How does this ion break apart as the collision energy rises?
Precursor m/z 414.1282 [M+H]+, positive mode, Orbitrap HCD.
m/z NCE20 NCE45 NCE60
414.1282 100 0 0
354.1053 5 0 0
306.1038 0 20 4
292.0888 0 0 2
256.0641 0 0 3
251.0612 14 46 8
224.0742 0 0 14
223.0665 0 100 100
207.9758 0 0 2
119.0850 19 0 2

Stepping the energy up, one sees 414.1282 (C21H21FN3O3S+) lose its lead to 223.0665 (C14H8FN2+).
Top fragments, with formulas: 306.1038 C18H13FN3O+; 251.0612 C15H8FN2O+; 223.0665 C14H8FN2+. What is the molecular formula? C21H20FN3O3S. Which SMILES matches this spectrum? COC(=O)C(CCSC)NC(=O)c1cc(-c2ccccn2)nc2cc(F)ccc12.
